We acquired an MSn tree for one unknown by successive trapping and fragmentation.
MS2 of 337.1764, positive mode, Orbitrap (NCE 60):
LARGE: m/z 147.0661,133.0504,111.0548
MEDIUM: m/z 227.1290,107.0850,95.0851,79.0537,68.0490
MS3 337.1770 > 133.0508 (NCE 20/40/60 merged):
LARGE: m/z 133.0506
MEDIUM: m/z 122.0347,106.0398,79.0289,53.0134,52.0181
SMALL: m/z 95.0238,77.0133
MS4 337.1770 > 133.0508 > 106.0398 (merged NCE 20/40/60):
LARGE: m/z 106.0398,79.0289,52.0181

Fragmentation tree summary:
C18H21N6O+ -(C12H16N2O)-> C6H5N4+ -(CHN)-> C5H4N3+
Note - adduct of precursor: [M+H]+. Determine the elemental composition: C18H20N6O. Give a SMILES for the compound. Cc1ccnc(OCC23CCCC2CN(c2nccc(C#N)n2)C3)n1. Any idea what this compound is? 2-(3a-{[(4-methylpyrimidin-2-yl)oxy]methyl}-octahydrocyclopenta[c]pyrrol-2-yl)pyrimidine-4-carbonitrile.
